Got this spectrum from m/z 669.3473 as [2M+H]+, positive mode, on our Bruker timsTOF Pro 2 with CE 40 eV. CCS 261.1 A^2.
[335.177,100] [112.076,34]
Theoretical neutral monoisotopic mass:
334.1693
Which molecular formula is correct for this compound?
C18H23FN2O3
Ion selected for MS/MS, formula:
C36H47F2N4O6+
What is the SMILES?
CC1C(c2cccc(F)c2)OCCN1C(=O)C1CCCC(=O)N1C
